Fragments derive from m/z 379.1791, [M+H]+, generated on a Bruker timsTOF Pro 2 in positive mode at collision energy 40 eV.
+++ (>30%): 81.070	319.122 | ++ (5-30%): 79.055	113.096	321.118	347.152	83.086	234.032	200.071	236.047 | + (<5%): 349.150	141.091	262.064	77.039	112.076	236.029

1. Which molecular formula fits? C20H27ClN2O3
2. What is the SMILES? C(=O)(Nc1cc(C(=O)N2CCCCC2)ccc1Cl)C1(CCOC)CCC1
